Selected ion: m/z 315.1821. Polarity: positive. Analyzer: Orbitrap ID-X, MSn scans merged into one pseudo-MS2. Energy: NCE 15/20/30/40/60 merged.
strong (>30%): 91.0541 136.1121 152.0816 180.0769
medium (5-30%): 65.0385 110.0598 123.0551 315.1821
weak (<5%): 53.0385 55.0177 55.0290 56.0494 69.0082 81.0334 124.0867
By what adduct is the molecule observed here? [M+H]+. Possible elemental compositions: C8H24FN8O2P (+1.4 ppm), C17H22N4O2 (+1.7 ppm), C15H27N2O3P (-3.5 ppm); 14 CHNOPSFCl formulas within 5 ppm. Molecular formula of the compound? C17H22N4O2. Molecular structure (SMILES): CCc1cc(=O)n(CC(=O)N(CC)Cc2ccccc2)c(N)n1.
